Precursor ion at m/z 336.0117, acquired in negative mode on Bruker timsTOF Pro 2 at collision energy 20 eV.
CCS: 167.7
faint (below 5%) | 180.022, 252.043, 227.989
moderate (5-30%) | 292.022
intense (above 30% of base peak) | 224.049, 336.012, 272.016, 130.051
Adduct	[M-H]-
Formula	C12H13ClFNO5S
Fragments	292.022 C11H12ClFNO3S-, 227.989 C9H7ClNO2S-, 130.051 C5H8NO3-
Groups	carboxylic acid; sulfonamide; benzene ring; morpholine; aryl fluoride; aryl chloride
Smiles	O=C(O)C1CN(S(=O)(=O)Cc2c(F)cccc2Cl)CCO1
